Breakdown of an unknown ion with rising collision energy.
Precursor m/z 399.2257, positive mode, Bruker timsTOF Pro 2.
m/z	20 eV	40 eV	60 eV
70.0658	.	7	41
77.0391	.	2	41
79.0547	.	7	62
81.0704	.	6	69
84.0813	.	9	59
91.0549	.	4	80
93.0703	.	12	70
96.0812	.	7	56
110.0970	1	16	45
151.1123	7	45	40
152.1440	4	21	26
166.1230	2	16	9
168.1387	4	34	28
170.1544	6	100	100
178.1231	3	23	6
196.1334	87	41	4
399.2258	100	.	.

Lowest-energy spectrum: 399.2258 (C21H30F3N2O2+) on top. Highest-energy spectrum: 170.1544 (C10H20NO+) on top.
Adduct: [M+H]+
Fragments: 196.1334 C11H18NO2+; 178.1231 C11H16NO+; 170.1544 C10H20NO+; 168.1387 C10H18NO+; 166.1230 C10H16NO+; 152.1440 C10H18N+; 151.1123 C10H15O+; 110.0970 C7H12N+
Formula: C21H29F3N2O2
Smiles: O=C(NCC(Cc1ccccc1)C(F)(F)F)N1CCCC(C2CCCCO2)C1
Name: N-(2-benzyl-3,3,3-trifluoropropyl)-3-(oxan-2-yl)piperidine-1-carboxamide
